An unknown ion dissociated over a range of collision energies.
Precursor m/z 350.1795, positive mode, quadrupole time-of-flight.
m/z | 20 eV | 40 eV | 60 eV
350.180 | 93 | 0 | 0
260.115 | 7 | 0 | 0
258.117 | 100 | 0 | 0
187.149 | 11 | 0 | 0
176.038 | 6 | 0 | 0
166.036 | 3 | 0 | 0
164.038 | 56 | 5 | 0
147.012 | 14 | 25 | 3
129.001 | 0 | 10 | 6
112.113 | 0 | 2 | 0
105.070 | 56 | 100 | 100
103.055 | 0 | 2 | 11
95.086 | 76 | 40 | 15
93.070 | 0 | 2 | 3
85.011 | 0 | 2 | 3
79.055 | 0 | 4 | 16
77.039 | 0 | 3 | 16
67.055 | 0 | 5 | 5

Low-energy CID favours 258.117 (C12H20NO3S+), whereas high-energy CID favours 105.070 (C8H9+).
adduct: [M+H]+
formula: C19H27NO3S
smiles: C1(C(=O)NCC2(c3ccccc3C)CCCCC2)CCS(=O)(=O)C1
